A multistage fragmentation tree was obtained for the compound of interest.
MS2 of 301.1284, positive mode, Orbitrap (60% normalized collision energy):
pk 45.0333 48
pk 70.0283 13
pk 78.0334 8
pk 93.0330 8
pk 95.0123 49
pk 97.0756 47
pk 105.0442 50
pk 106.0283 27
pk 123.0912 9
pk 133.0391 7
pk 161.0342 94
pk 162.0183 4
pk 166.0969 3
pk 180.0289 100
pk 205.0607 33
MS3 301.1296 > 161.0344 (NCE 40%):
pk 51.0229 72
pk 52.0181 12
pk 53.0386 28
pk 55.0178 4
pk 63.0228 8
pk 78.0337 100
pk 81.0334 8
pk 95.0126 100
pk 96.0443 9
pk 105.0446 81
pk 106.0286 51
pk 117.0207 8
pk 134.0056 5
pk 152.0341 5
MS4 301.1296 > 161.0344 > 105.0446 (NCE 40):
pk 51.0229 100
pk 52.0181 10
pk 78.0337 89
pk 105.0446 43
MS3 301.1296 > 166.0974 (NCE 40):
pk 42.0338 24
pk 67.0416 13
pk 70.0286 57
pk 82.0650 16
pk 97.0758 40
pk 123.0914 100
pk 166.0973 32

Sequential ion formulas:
C15H17N4O3+ -(C7H12N2O)-> C8H5N2O2+ -(C2O2)-> C6H5N2+
C15H17N4O3+ -(C7H5NO2)-> C8H12N3O+
Q: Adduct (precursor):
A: [M+H]+
Q: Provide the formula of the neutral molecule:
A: C15H16N4O3
Q: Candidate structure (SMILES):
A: Cc1cc(C)n(CCNC(=O)c2cc(-c3ccco3)on2)n1
